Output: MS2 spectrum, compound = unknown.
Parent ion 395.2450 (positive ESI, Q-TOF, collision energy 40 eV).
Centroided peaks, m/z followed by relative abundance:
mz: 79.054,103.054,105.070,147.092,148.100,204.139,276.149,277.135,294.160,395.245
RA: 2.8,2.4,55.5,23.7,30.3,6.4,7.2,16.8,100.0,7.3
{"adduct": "[M+H]+", "neutral_mass": "394.2369", "precursor_ion": "C23H31N4O2+", "fragments": "294.160 C18H20N3O+; 277.135 C18H17N2O+; 276.149 C18H18N3+; 204.139 C13H18NO+; 148.100 C9H12N2+; 147.092 C9H11N2+; 105.070 C8H9+", "formula": "C23H30N4O2", "rdbe": "11", "groups": "amide; tertiary amine; aniline nitrogen; benzene ring; pyridine; morpholine; pyrrolidine", "smiles": "CC1CN(Cc2cccc(CNC(=O)c3cc(N4CCCC4)ccn3)c2)CCO1"}
